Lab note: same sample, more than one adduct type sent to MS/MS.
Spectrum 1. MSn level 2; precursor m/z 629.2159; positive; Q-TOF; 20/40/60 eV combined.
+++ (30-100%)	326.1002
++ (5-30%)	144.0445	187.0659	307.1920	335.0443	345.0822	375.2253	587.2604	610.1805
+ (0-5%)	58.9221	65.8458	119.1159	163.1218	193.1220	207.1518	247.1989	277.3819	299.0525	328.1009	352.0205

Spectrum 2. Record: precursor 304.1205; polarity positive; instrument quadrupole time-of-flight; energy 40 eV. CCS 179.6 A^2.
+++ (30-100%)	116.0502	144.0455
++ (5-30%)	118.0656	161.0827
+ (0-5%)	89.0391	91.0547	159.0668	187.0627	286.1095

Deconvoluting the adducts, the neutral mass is 303.1133 from 629.2159 as [2M+Na]+; 303.1132 from 304.1205 as [M+H]+.
Deduce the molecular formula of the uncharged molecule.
C17H13N5O
Which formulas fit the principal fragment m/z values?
from the [2M+Na]+ precursor, 326.1002 C17H13N5NaO+, 144.0445 C9H6NO+
Assigned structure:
O=C(Nc1cccc(-c2nnc[nH]2)c1)c1cccc2cc[nH]c12
